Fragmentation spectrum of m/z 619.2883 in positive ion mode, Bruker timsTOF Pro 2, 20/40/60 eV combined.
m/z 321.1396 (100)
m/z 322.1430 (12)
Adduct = [2M+Na]+
Formula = C15H20F2N2O2
Smiles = CC(CNC(=O)N1CCCC1CO)c1ccc(F)cc1F
